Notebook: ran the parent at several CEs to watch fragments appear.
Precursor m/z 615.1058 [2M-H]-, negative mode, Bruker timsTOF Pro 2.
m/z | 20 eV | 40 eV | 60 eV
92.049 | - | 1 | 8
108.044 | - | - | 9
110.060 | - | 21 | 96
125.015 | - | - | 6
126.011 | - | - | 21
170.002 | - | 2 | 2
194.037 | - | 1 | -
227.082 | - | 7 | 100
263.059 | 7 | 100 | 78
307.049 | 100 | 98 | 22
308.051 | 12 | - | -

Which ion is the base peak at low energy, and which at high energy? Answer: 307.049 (C14H12ClN2O4-) and 227.082 (C13H11N2O2-), respectively.
Fragments: 307.049 C14H12ClN2O4-, 263.059 C13H12ClN2O2-, 227.082 C13H11N2O2-, 126.011 C6H5ClN-, 110.060 C6H8NO-
Formula: C14H13ClN2O4
Smiles: Cc1noc(C)c1CC(=O)Nc1cc(Cl)cc(C(=O)O)c1
